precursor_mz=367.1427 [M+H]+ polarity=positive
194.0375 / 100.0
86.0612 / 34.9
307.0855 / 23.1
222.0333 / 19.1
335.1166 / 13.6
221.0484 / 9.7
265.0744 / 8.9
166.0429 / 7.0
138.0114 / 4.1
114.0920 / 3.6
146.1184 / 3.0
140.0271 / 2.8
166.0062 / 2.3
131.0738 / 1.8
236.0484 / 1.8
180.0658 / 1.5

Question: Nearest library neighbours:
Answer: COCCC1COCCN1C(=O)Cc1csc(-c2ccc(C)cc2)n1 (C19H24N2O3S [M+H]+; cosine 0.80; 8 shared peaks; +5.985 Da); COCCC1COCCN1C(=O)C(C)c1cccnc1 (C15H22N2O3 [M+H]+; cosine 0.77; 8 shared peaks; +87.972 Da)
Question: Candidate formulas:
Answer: C18H23ClN2O4 (+2.2 ppm), C20H14N8 (+3.5 ppm), C11H20ClFN8O3 (+6.4 ppm); 94 CHNOPSFCl formulas within 10 ppm
Question: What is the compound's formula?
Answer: C18H23ClN2O4
Question: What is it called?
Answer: 1-(4-chlorophenyl)-3-[3-(2-methoxyethyl)morpholine-4-carbonyl]pyrrolidin-2-one
Question: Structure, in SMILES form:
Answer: COCCC1COCCN1C(=O)C1CCN(c2ccc(Cl)cc2)C1=O
Question: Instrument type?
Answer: Bruker timsTOF Pro 2
Question: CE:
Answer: 40 eV
Question: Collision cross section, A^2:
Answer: 186.9
